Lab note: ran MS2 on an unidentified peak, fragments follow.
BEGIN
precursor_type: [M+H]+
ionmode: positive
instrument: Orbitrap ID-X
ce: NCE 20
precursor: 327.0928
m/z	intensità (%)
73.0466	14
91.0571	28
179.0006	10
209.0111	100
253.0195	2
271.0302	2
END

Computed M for [M+H]+: 327.0928 - 1.0073 = 326.0855
The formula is C14H19ClN2O3Si (+0.5 ppm, RDBE 7).
Here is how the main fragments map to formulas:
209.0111 C9H6ClN2O2+, loss of C5H14OSi
179.0006 C8H4ClN2O+, loss of C6H16O2Si
73.0466 C3H9Si+, loss of C11H11ClN2O3
Fragment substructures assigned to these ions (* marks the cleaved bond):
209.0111 *Cn1ccc2c(Cl)c(C(=O)O)cnc21
73.0466 *[Si](C)(C)C
Confirmed: C[Si](C)(C)CCOCn1ccc2c(Cl)c(C(=O)O)cnc21 (C14H19ClN2O3Si).
